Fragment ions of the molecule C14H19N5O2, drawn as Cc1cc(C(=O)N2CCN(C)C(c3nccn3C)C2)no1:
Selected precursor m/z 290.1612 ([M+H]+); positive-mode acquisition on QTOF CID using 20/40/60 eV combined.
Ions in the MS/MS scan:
290.161:25[C14H20N5O2+] 208.109:100[C10H14N3O2+] 193.085:12[C9H11N3O2+] 190.097:2[C10H12N3O+] 180.113:4[C9H14N3O+] 175.073:3 166.097:7[C8H12N3O+] 165.090:12 150.066:7[C7H8N3O+] 138.103:3[C7H12N3+] 111.092:2[C6H11N2+] 110.023:2[C5H4NO2+] 98.084:55[C5H10N2+] 97.076:22[C5H9N2+] 95.060:2[C5H7N2+] 83.060:99[C4H7N2+] 81.045:2[C4H5N2+] 70.065:3[C4H8N+]
Ion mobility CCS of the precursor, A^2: 162.7
